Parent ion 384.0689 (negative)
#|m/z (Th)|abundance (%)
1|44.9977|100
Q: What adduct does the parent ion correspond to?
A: [M+HCOO]-
Q: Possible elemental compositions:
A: C14H17N3O3S2 (-1.3 ppm), C12H11F2N7OS (-2.0 ppm), C22H13NOS (-3.2 ppm), C11H18FN3O4S2 (-4.7 ppm); 45 CHNOPSFCl formulas within 5 ppm
Q: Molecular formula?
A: C14H17N3O3S2
Q: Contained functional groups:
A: amide, sulfone, pyrrolidine, thiophene, pyrazole
Q: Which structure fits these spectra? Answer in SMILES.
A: c1ccsc1-c1nn(C)cc1C(=O)N1CCC(S(C)(=O)=O)C1
Q: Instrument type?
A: Orbitrap ID-X
Q: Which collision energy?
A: 20% (normalized)
